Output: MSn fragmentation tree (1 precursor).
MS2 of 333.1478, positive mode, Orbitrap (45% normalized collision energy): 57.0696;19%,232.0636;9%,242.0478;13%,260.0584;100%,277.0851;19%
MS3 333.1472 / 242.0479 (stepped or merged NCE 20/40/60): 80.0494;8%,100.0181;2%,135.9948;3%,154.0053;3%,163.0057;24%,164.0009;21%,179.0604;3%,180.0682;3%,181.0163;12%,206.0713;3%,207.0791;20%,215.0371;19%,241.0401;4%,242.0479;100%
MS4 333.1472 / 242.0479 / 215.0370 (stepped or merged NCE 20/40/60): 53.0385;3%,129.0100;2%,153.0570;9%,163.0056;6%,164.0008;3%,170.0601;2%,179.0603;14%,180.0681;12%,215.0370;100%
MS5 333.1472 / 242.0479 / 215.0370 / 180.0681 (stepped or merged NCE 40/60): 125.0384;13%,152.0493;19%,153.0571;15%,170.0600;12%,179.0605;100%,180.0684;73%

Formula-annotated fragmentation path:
C17H22ClN4O+, minus C4H13NO gives C13H9ClN3+, minus CHN gives C12H8ClN2+, minus Cl gives C12H8N2+
1. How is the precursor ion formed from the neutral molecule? [M+H]+
2. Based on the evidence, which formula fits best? C17H21ClN4O
3. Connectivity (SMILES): C1(C(=O)NC(C)(C)C)CCN(c2cnc3cc(Cl)ccc3n2)C1
4. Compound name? N-tert-butyl-1-(6-chloroquinoxalin-2-yl)pyrrolidine-3-carboxamide
